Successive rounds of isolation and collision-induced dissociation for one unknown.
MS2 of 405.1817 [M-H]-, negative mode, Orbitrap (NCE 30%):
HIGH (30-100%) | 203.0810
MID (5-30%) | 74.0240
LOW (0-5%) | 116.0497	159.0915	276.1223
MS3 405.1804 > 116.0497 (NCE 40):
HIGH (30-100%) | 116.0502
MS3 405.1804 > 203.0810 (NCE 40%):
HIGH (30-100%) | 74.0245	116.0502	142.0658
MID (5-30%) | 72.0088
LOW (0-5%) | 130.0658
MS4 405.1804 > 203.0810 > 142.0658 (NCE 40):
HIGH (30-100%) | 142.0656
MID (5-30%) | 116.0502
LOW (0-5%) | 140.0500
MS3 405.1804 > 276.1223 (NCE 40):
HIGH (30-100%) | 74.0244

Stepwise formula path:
C24H25N2O4- -(C16H19NO4)-> C8H6N-
C24H25N2O4- -(C13H14O2)-> C11H11N2O2- -(CH3NO2)-> C10H8N-
C24H25N2O4- -(C9H7N)-> C15H18NO4-
From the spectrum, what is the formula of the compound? C24H26N2O4
So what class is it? Carboxylic acids and derivatives
Molecular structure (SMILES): CC1(C)CCc2cc(CC(=O)NC(Cc3c[nH]c4ccccc34)C(=O)O)ccc2O1
Structure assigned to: N-((2,2-dimethyl-3,4-dihydro-2H-1-benzopyran-6-yl)acetyl)-L-tryptophan
